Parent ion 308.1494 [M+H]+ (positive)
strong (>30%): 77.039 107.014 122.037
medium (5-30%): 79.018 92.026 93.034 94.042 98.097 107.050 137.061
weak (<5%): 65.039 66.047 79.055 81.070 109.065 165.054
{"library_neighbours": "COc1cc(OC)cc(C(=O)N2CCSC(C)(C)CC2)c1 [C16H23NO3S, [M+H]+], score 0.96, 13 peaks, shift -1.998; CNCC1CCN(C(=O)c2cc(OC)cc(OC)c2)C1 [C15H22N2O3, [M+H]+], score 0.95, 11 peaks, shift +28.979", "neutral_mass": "307.1420", "formula": "C16H21NO5", "fragments": "122.037 C7H6O2+, 79.018 C5H3O+, 77.039 C6H5+", "smiles": "COc1cc(OC)cc(C(=O)NC2(C(=O)O)CCCCC2)c1", "instrument": "Bruker timsTOF Pro 2", "collision_energy": "60 eV", "ccs": "172.9"}
